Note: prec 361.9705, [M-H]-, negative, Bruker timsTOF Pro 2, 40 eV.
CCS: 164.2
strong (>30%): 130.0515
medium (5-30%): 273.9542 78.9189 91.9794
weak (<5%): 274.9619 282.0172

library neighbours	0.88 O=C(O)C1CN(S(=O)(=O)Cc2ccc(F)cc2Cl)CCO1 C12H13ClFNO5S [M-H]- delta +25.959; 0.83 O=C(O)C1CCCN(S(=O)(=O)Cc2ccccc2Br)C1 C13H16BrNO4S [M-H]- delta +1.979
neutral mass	362.9776
formula	C12H14BrNO5S
precursor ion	C12H13BrNO5S-
smiles	O=C(O)C1CN(S(=O)(=O)Cc2ccccc2Br)CCO1
